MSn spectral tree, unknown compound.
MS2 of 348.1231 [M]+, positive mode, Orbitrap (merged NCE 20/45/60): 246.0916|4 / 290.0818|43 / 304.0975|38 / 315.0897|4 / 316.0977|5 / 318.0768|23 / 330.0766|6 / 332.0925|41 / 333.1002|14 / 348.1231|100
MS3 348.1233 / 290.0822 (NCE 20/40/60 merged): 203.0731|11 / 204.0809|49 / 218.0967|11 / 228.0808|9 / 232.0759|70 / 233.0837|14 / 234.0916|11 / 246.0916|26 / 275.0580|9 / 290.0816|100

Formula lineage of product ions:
C21H18NO4+, minus C3H6O gives C18H12NO3+
Formula: C21H18NO4+
Smiles: COc1ccc2c(c[n+](C)c3c4cc5c(cc4ccc23)OCO5)c1OC
Name: chelerythrine
